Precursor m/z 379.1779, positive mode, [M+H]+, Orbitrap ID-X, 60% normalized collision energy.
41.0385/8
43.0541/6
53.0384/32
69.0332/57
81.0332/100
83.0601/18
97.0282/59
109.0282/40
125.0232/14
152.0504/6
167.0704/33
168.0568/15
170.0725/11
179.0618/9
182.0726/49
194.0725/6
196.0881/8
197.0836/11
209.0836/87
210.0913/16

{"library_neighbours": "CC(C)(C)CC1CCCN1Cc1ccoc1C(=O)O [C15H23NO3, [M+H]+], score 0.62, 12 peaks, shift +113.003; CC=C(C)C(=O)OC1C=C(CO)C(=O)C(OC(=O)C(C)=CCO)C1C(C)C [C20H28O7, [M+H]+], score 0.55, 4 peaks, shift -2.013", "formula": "C18H23FN4O4", "smiles": "C1CN(C(=O)c2ccc(COC(C)C)o2)CCN1c1nc(C)c(F)c(=O)[nH]1"}
